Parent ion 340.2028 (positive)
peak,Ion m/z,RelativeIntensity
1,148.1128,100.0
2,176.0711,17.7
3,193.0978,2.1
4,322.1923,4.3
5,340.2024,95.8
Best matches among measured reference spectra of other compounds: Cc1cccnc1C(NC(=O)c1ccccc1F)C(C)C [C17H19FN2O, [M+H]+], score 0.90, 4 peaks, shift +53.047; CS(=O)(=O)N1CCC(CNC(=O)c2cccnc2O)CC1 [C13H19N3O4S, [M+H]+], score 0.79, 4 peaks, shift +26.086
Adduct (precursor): [M+H]+
Formula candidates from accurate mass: C14H31Cl2N5 (-0.4 ppm), C20H25N3O2 (+2.5 ppm), C16H31ClFNO3 (-6.3 ppm), C13H22FN9O (+7.0 ppm), C17H26F5N (-8.9 ppm); 29 CHNOPSFCl formulas within 10 ppm
What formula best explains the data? C20H25N3O2
Neutral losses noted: H2O (water) to 322.1923
Which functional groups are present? amide; benzene ring; pyridine
What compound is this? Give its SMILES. CC(=O)NCc1ccc(C(=O)NC(c2ncccc2C)C(C)C)cc1
Name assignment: 4-(acetamidomethyl)-N-[2-methyl-1-(3-methylpyridin-2-yl)propyl]benzamide
Instrument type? Bruker timsTOF Pro 2
Collision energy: 20 eV
CCS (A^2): 191.3
